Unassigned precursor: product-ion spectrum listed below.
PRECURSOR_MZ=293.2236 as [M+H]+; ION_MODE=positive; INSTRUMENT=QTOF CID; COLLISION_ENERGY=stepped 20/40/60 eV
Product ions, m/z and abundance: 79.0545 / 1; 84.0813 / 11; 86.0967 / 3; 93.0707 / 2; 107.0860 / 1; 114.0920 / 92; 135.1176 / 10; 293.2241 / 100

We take [M+H]+, so the intact neutral weighs 293.2236 - 1.0073 = 292.2163 Da.
Candidates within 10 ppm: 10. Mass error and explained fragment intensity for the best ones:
C10H28N8S +1.9 ppm, 88%
C17H28N2O2 +4.3 ppm, 100%
C12H29ClN6 +7.2 ppm, 88%
The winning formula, C17H28N2O2, shows a +4.3 ppm deviation and RDBE 5.
Assign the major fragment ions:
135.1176 C10H15+, loss of C7H14N2O2
114.0920 C6H12NO+, loss of C11H17NO
86.0967 C5H12N+, loss of C12H17NO2
84.0813 C5H10N+, loss of C12H19NO2
Structural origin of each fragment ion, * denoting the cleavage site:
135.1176 *C1C2CC3CC(C2)CC1C3
114.0920 *C1COCCN1CC
Conclusion: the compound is CCN1CCOCC1C(=O)NC1C2CC3CC(C2)CC1C3, formula C17H28N2O2.
